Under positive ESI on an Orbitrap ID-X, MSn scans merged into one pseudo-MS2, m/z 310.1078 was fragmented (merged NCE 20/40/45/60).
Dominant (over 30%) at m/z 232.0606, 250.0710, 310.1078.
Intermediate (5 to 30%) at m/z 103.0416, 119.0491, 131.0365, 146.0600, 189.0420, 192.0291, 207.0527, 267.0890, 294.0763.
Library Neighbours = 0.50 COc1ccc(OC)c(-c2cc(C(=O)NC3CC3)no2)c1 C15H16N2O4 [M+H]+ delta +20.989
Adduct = [M+H]+
Candidate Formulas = C18H15NO4 (+1.3 ppm), C13H18F3NO2S (-1.7 ppm), C8H16FN7O3S (-4.6 ppm); 21 CHNOPSFCl formulas within 5 ppm
Formula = C18H15NO4
Fragments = 267.0890 C16H13NO3+; 232.0606 C12H10NO4+; 146.0600 C9H8NO+
Groups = ketone, methoxy, benzene ring, pyridine
Smiles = COc1cc(OC)c2c(=O)c(C(=O)c3ccccc3)c[nH]c2c1
